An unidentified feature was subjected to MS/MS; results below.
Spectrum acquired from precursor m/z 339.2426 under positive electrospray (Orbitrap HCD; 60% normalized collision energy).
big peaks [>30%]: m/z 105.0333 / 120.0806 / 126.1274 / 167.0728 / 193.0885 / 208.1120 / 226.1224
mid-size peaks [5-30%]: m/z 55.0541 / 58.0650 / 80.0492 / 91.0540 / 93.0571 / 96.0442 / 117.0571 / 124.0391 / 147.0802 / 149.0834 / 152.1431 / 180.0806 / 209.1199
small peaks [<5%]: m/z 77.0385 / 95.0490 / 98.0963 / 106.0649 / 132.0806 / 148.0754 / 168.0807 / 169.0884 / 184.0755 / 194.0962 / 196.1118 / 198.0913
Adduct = [M+H]+
Formula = C22H30N2O
Class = Benzenoids > Benzene and substituted derivatives > Phenylbutylamines
Smiles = CC1CCCC(C)N1CCCC(O)(c1ccccc1)c1ccccn1
Name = Pirmenol
